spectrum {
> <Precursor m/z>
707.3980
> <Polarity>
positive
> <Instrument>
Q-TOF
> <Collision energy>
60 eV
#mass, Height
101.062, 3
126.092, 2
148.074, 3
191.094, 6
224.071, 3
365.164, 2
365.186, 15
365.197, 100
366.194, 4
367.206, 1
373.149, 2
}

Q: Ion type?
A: [2M+Na]+
Q: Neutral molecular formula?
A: C19H26N4O2
Q: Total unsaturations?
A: 9
Q: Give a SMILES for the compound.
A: Cc1ccc(N2CCCC2)c(C(=O)N2CCC3C(C2)NC(=O)N3C)c1
